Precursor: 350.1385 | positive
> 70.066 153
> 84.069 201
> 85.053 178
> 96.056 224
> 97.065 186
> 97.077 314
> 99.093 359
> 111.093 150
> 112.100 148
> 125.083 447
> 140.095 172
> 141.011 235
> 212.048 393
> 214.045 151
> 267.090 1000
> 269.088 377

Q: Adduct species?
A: [M+H]+
Q: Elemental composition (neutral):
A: C16H20ClN5O2
Q: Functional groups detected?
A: amide; tertiary amine; benzene ring; piperazine; aryl chloride
Q: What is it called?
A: 2-(2-chlorophenoxy)-1-{4-[(5-methyl-1H-1,2,4-triazol-3-yl)methyl]piperazin-1-yl}ethan-1-one
Q: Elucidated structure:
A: Cc1nc(CN2CCN(C(=O)COc3ccccc3Cl)CC2)n[nH]1
Q: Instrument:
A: Bruker timsTOF Pro 2
Q: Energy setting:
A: 40 eV
Q: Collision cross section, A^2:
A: 183.4
